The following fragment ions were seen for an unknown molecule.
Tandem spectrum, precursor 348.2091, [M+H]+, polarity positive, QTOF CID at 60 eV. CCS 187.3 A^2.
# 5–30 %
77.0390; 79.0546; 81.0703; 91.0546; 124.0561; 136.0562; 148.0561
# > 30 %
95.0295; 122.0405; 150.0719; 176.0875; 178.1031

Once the [M+H]+ adduct is accounted for, M = 348.2091 - 1.0073 = 347.2018 Da.
How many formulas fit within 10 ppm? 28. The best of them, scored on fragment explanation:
C19H26FN3O2 +2.6 ppm, 100%
C14H24F3N7 -7.8 ppm, 87%
C24H26FN -8.9 ppm, 100%
Fragment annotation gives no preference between C19H26FN3O2 and C24H26FN; C19H26FN3O2 is the formula (+2.6 ppm, RDBE 8).
Taking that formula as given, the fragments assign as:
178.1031 C11H13FN+, loss of C8H14N2O2
176.0875 C11H11FN+, loss of C8H16N2O2
150.0719 C9H9FN+, loss of C10H18N2O2
148.0561 C9H7FN+, loss of C10H20N2O2
136.0562 C8H7FN+, loss of C11H20N2O2
124.0561 C7H7FN+, loss of C12H20N2O2
122.0405 C7H5FN+, loss of C12H22N2O2
95.0295 C6H4F+, loss of C13H23N3O2
81.0703 C6H9+, loss of C13H18FN3O2
The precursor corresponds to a C19H26FN3O2 species with structure O=C(NC1CCCN(c2cccc(F)c2)C1)N1CCC2(CCOC2)C1.
